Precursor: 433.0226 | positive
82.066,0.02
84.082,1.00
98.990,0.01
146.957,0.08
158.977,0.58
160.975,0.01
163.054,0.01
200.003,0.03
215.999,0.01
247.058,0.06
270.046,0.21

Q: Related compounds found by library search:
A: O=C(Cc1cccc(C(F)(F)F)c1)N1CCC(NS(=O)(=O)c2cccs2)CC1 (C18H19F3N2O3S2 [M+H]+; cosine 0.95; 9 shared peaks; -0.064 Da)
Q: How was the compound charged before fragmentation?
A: [M+H]+
Q: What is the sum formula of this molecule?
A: C17H18Cl2N2O3S2
Q: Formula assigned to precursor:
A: C17H19Cl2N2O3S2+
Q: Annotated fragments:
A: 270.046 C13H14Cl2NO+; 158.977 C7H5Cl2+; 84.082 C5H10N+
Q: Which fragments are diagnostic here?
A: 84.082 = tetrahydropyridinium (piperidine type)
Q: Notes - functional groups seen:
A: amide, sulfonamide, benzene ring, piperidine, thiophene, aryl chloride
Q: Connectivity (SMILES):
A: O=C(Cc1ccc(Cl)c(Cl)c1)N1CCC(NS(=O)(=O)c2cccs2)CC1
Q: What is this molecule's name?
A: N-{1-[2-(3,4-dichlorophenyl)acetyl]piperidin-4-yl}thiophene-2-sulfonamide
Q: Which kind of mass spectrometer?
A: Bruker timsTOF Pro 2
Q: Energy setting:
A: 40 eV
